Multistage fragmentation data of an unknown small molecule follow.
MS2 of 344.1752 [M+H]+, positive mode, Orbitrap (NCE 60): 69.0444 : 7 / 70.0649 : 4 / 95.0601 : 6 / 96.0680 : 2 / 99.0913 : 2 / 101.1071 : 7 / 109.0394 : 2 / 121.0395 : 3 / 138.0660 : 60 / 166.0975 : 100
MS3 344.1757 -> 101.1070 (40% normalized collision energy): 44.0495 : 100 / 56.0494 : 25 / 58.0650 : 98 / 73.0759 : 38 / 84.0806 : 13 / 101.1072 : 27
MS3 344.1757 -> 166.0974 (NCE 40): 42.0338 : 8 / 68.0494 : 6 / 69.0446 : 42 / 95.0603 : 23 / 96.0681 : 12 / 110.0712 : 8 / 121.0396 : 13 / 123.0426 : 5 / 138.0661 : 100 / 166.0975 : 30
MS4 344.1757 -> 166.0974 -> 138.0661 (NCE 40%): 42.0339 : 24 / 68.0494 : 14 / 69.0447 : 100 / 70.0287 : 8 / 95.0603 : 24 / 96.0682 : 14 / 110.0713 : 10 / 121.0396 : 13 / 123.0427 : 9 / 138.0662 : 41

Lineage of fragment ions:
C14H26N5O3S+ -(C9H13N3O3S)-> C5H13N2+
C14H26N5O3S+ -(C6H14N2O2S)-> C8H12N3O+ -(C2H4)-> C6H8N3O+
Question: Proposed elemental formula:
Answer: C14H25N5O3S
Question: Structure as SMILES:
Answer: CCn1nc(C)c(NC(=O)N2CCCN(S(C)(=O)=O)CC2)c1C
